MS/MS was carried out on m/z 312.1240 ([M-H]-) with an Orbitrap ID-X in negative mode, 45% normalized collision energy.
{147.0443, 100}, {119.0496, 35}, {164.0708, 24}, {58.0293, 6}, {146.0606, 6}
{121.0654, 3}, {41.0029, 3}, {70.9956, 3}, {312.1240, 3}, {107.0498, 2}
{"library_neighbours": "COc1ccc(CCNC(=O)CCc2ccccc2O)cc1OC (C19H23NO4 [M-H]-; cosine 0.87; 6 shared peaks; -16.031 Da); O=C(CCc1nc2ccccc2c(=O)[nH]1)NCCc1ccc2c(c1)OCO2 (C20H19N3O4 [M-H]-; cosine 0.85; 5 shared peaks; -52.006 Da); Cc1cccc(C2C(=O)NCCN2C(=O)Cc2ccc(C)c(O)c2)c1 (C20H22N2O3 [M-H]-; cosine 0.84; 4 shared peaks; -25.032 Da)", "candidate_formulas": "C16H21F2NOS (+0.3 ppm), C18H19NO4 (-0.4 ppm), C9H21FN5O4P (-0.8 ppm), C8H17F2N7O4 (+0.9 ppm), C11H16F5N5 (-4.2 ppm); 20 CHNOPSFCl formulas within 5 ppm", "formula": "C18H19NO4", "precursor_ion": "C18H18NO4-", "smiles": "O=C(NCCc1ccc2c(c1)OCO2)c1ccccc1CCO"}
